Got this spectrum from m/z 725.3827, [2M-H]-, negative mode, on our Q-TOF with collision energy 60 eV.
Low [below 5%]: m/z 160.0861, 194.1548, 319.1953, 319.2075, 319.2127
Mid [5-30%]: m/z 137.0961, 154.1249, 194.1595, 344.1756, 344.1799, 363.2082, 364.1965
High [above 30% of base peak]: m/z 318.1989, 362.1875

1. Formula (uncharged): C19H26FN3O3
2. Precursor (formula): C38H51F2N6O6-
3. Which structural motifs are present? carboxylic acid, amide, pyridine, pyrrolidine, aryl fluoride
4. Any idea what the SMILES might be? O=C(O)CC1(CC(=O)NC2CCN(c3ncccc3F)C2)CCCCC1
